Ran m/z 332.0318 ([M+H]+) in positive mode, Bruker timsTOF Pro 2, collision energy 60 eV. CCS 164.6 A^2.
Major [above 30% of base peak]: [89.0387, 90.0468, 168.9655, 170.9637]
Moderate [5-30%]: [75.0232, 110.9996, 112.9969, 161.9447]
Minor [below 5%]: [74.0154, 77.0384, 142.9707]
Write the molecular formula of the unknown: C13H18BrNO2S
Connectivity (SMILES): CC(C)CNC(=O)CS(=O)Cc1ccc(Br)cc1
